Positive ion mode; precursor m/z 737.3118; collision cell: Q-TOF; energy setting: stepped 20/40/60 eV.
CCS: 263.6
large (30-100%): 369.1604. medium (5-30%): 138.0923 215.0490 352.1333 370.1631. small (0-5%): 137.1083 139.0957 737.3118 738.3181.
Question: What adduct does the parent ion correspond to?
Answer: [2M+H]+
Question: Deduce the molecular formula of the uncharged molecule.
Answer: C16H24N4O4S
Question: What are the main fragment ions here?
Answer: 138.0923 C8H12NO+
Question: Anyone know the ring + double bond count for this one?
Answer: 7
Question: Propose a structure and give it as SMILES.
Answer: O=C1CCC(NS(=O)(=O)c2cnn(C3CCOCC3)c2)C2(CCC2)N1
